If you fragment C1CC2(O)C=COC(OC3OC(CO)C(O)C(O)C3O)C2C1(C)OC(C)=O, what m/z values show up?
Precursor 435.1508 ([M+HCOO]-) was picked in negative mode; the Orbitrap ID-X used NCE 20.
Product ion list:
# large, over 30%
44.9977
# medium, 5 to 30%
59.0133; 179.0552; 435.1506
# small, up to 5%
89.0238; 119.0344; 123.0448; 149.0601; 161.0448; 167.0709; 329.1235; 389.1444
